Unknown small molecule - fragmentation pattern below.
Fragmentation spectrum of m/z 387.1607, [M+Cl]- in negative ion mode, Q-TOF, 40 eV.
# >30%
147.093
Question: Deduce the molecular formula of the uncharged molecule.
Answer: C20H24N4O2
Question: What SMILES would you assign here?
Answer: O=C(Nc1cnc2c(c1)CCCC2)NC1CCCOC1c1ccncc1
